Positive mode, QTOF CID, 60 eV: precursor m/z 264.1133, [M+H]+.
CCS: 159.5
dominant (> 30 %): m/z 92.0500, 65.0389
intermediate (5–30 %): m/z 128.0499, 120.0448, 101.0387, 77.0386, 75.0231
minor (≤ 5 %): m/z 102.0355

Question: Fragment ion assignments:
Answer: 128.0499 C9H6N+; 120.0448 C7H6NO+; 102.0355 C7H4N+; 92.0500 C6H6N+; 77.0386 C6H5+; 75.0231 C6H3+
Question: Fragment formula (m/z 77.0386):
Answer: C6H5+
Question: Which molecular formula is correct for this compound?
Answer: C16H13N3O
Question: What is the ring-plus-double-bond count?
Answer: 12
Question: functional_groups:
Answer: amide; benzene ring; pyridine
Question: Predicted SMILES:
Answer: c1ccc2cccc(NC(=O)c3ccc(C)nc3)c2n1
